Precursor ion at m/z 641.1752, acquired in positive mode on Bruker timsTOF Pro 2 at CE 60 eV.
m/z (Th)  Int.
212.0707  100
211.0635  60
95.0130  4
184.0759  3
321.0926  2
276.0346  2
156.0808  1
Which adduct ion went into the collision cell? [2M+H]+
Proposed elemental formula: C15H16N2O4S
Structural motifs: amide, sulfonamide, benzene ring, furan
Annotated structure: CCNS(=O)(=O)c1ccc2c(c1)N(C(=O)c1ccco1)CC2
